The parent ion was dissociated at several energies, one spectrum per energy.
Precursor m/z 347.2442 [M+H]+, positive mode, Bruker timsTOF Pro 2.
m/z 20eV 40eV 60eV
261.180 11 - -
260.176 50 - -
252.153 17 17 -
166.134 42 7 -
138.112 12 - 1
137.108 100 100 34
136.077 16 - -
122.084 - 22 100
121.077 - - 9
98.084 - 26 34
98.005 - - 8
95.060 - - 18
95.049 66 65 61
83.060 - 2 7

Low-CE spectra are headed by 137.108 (C8H13N2+); high-CE spectra are headed by 122.084 (C7H10N2+).
- Fragment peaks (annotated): 260.176 C15H22N3O+, 166.134 C9H16N3+, 137.108 C8H13N2+, 136.077 C8H10NO+, 122.084 C7H10N2+, 98.084 C5H10N2+, 95.060 C5H7N2+, 95.049 C6H7O+
- Which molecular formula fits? C19H30N4O2
- In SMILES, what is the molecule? Cc1ccc(C(CNCc2c[nH]nc2C(C)(C)C)N2CCOCC2)o1
- Proper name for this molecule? [(3-tert-butyl-1H-pyrazol-4-yl)methyl][2-(5-methylfuran-2-yl)-2-(morpholin-4-yl)ethyl]amine
